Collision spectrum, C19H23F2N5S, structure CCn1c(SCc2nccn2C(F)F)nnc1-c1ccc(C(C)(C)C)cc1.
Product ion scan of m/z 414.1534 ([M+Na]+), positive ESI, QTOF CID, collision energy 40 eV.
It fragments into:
| m/z | rel. int. | ion |
|---|---|---|
| 282.1035 | 189 | C14H17N3NaS+ |
| 283.1115 | 999 | C14H18N3NaS+ |
| 285.0990 | 24 |  |
| 314.1089 | 28 |  |
| 352.1577 | 246 |  |
| 354.1611 | 21 |  |
| 394.1498 | 179 | C19H22FN5NaS+ |
| 414.1535 | 389 | C19H23F2N5NaS+ |
Collision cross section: 207.4
